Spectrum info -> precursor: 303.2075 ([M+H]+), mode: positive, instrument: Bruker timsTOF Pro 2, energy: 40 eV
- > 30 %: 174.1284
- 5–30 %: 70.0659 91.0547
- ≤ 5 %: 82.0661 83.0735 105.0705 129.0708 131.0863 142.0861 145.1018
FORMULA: C18H26N2O2
SMILES: O=C(CCN1CCCC1Cc1ccccc1)N1CCOCC1
